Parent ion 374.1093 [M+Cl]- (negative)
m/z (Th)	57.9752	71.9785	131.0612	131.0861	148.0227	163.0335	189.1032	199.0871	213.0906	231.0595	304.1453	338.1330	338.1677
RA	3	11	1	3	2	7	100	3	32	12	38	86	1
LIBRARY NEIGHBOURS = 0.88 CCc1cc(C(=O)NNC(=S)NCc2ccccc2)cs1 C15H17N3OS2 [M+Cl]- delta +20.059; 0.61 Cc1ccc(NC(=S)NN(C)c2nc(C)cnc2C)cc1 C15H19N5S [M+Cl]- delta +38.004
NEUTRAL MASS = 339.1405
CANDIDATE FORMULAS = C19H21N3OS (-1.9 ppm), C11H23ClFN7S (-2.7 ppm), C14H24F2NO4P (-3.5 ppm); 25 CHNOPSFCl formulas within 5 ppm
FORMULA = C19H21N3OS
SMILES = Cc1ccc(C2CC2C(=O)NNC(=S)NCc2ccccc2)cc1
INSTRUMENT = Orbitrap ID-X, MSn scans merged into one pseudo-MS2
COLLISION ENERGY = merged NCE 15/20/40/60
